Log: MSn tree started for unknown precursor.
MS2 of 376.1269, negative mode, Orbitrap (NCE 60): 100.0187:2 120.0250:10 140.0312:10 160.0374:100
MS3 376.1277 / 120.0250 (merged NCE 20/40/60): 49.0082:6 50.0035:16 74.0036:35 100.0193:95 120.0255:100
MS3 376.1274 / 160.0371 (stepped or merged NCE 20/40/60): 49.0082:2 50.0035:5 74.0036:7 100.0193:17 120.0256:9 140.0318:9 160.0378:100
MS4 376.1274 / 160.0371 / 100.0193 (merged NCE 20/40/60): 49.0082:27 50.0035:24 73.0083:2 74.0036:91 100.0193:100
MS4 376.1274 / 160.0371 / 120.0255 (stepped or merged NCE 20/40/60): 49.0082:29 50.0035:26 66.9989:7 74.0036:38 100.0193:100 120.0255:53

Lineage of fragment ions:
C19H17F3N3O2-, minus C12H14F2N2O2 gives C7H3FN-
C19H17F3N3O2-, minus C12H12N2O2 gives C7H5F3N-, minus F3H3 gives C7H2N-
C19H17F3N3O2-, minus C12H12N2O2 gives C7H5F3N-, minus F2H2 gives C7H3FN-
Q: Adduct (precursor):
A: [M-H]-
Q: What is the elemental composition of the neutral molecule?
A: C19H18F3N3O2
Q: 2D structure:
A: O=C(NCC1CC(=O)N(c2ccccc2)C1)Nc1ccccc1C(F)(F)F
